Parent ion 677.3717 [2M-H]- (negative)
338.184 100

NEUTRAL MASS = 339.1907
FORMULA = C15H25N5O4
PRECURSOR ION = C30H49N10O8-
INSTRUMENT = Bruker timsTOF Pro 2
COLLISION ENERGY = 20 eV
CCS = 256.5
